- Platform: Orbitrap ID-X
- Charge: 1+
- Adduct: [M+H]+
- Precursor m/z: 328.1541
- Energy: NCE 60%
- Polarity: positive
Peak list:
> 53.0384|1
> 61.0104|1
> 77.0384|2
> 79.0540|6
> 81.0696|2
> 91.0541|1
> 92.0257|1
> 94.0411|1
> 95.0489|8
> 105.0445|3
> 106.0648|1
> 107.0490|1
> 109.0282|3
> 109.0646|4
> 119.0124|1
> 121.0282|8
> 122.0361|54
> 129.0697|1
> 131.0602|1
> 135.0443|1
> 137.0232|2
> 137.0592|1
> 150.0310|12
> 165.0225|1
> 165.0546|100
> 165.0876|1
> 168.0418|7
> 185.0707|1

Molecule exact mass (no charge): 327.1471. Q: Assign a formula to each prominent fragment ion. 165.0546 C9H9O3+; 150.0310 C8H6O3+; 122.0361 C7H6O2+; 121.0282 C7H5O2+; 109.0646 C7H9O+; 95.0489 C6H7O+; 79.0540 C6H7+. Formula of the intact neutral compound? C19H21NO4. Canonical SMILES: N(CC1Cc2ccccc2CO1)C(=O)c1cccc(OC)c1OC.
